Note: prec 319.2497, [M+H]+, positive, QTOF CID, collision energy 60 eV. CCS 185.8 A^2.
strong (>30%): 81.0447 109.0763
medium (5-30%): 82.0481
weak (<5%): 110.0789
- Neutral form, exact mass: 318.2420
- Anyone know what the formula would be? C18H30N4O
- Label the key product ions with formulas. 109.0763 C6H9N2+, 81.0447 C4H5N2+
- Propose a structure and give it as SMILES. C1CCC(NC(=O)C2CCCN(Cc3cnn(CC)c3)C2)CC1
